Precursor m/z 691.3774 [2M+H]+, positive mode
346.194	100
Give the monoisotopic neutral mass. 345.1853. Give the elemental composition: C19H24FN3O2. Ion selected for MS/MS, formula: C38H49F2N6O4+. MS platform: Bruker timsTOF Pro 2. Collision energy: 20 eV. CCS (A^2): 246.0.
